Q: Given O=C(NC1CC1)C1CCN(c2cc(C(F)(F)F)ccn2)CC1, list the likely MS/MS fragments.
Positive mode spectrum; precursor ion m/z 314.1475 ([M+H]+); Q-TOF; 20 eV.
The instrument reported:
Product m/z,height,annotation
175.0485,6,C7H6F3N2+
229.0954,25,C11H12F3N2+
257.0904,96,C12H12F3N2O+
314.1482,100,C15H19F3N3O+
Ion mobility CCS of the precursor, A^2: 169.9
